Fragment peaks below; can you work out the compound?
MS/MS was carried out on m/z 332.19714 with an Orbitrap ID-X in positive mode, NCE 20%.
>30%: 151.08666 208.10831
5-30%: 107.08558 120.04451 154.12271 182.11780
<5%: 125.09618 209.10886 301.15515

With [M+H]+ as the ion type, we get M = 332.19714 - 1.0073 = 331.1899.
14 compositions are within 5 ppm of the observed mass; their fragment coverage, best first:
C18H25N3O3 +0.8 ppm, 99%
C12H26N7O2P +3.9 ppm, 99%
C13H26ClN7O +3.4 ppm, 87%
C15H26FN3O4 -2.6 ppm, 73%
C11H25N9OS -1.2 ppm, 70%
Equal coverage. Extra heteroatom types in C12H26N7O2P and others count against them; C18H25N3O3 stands (+0.8 ppm, RDBE 8).
Fragment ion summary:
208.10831 C10H14N3O2+, loss of C8H12O
182.11780 C10H16NO2+, loss of C8H10N2O
154.12271 C9H16NO+, loss of C9H10N2O2
151.08666 C8H11N2O+, loss of C10H15NO2
125.09618 C8H13O+, loss of C10H13N3O2
120.04451 C7H6NO+, loss of C11H20N2O2
107.08558 C8H11+, loss of C10H15N3O3
Rough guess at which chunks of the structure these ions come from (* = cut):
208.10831 *NCC(=O)Nc1ccc(C(=O)NC)cc1
182.11780 *C(=O)CNC(=O)CCC1CCCC1
154.12271 *CNC(=O)CCC1CCCC1
151.08666 *Nc1ccc(C(=O)NC)cc1
Compound: CNC(=O)c1ccc(NC(=O)CNC(=O)CCC2CCCC2)cc1; Formula: C18H25N3O3
